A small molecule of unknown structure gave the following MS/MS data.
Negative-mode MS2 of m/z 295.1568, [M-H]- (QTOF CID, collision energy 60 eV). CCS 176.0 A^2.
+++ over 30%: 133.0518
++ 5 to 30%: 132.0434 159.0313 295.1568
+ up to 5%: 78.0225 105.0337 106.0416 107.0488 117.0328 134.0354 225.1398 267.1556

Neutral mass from [M-H]-: 295.1568 + 1.0073 = 296.1641 Da.
19 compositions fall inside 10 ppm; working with C17H20N4O (+1.2 ppm; RDBE 10).
Interpretation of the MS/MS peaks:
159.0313 C7H3N4O-, loss of C10H16
133.0518 C6H5N4-, loss of C11H14O
Fragmentation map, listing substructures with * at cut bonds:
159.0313 *C(=O)Nc1ccc2nncn2c1
133.0518 *Nc1ccc2nncn2c1
Formula C17H20N4O - structure O=C(Nc1ccc2nncn2c1)C1C2CC3CC(C2)CC1C3.
